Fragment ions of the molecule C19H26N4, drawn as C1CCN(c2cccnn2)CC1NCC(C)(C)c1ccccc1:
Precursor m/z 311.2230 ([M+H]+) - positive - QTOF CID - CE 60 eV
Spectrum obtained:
strong (>30%): 91.0547 108.0560 [C5H6N3+] 120.0562 [C6H6N3+] 134.0718 [C7H8N3+] 162.1033 [C9H12N3+]
medium (5-30%): 79.0296 [C4H3N2+] 80.0498 [C5H6N+] 81.0452 [C4H5N2+] 93.0449 [C5H5N2+] 94.0527 96.0562 [C4H6N3+] 107.0611 [C6H7N2+] 117.0455 [C7H5N2+] 133.0638 [C7H7N3+]
weak (<5%): 65.0394 [C5H5+] 82.0660 [C5H8N+] 106.0528 [C6H6N2+] 118.0532 [C7H6N2+] 132.0562 [C7H6N3+] 147.0788 [C8H9N3+]
CCS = 170.9
